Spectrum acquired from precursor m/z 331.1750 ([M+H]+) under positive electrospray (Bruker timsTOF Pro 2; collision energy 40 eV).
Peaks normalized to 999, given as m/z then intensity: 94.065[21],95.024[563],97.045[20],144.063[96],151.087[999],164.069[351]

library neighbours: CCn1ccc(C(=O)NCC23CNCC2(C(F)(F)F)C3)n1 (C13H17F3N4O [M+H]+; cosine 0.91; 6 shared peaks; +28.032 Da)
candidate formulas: C10H27FN6OS2 (+1.6 ppm), C15H21F3N4O (+3.0 ppm), C15H27N2O4P (-9.5 ppm); 42 CHNOPSFCl formulas within 10 ppm
formula: C15H21F3N4O
fragments: 164.069 C7H9F3N+; 151.087 C8H11N2O+; 95.024 C4H3N2O+
groups: amide, secondary amine, piperidine, pyrrolidine, pyrazole, trifluoromethyl
smiles: CC(C)Cn1ccc(C(=O)NCC23CNCC2(C(F)(F)F)C3)n1
